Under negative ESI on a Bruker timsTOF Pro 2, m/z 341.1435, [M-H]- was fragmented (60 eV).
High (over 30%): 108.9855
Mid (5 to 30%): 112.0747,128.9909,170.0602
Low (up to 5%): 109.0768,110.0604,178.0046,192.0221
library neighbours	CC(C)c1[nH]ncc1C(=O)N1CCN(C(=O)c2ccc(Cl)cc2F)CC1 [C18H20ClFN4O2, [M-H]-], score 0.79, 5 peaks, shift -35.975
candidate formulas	C17H24ClFN2O2 (-0.8 ppm), C15H28F2O2S2 (+2.6 ppm), C10H24ClFN8S (-2.8 ppm), C19H23N2O2P (+3.1 ppm), C10H21ClF2N8O (+3.8 ppm); 54 CHNOPSFCl formulas within 10 ppm
formula	C17H24ClFN2O2
precursor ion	C17H23ClFN2O2-
smiles	CC(C)C(NC(=O)N1CCCC(CO)C1)c1ccc(Cl)cc1F
name	N-[1-(4-chloro-2-fluorophenyl)-2-methylpropyl]-3-(hydroxymethyl)piperidine-1-carboxamide
